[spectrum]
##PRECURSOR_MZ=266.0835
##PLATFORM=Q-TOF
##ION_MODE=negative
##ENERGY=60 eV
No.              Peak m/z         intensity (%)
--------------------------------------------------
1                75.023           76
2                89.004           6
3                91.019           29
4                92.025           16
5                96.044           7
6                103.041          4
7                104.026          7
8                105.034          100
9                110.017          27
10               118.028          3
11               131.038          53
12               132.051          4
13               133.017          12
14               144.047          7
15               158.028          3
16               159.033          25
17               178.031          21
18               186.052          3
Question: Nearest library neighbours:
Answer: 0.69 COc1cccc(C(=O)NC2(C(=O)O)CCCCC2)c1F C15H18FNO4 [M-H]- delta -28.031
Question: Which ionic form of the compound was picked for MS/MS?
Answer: [M-H]-
Question: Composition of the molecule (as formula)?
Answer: C13H14FNO4
Question: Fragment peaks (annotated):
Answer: 178.031 C9H5FNO2-, 159.033 C9H5NO2-, 131.038 C8H5NO-, 110.017 C6H3FO-, 105.034 C7H5O-, 92.025 C6H4O-, 91.019 C6H3O-, 75.023 C6H3-
Question: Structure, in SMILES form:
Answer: C(=O)(O)C1(NC(=O)c2cccc(OC)c2F)CCC1
